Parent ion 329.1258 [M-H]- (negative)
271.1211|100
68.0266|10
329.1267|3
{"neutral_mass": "330.1328", "formula": "C16H18N4O4", "fragments": "271.1211 C14H15N4O2-; 68.0266 C2H2N3-", "smiles": "O=C(O)COc1ccc(C(=O)N2CCCC2Cn2cncn2)cc1", "instrument": "Bruker timsTOF Pro 2", "collision_energy": "20/40/60 eV combined", "ccs": "178.4"}
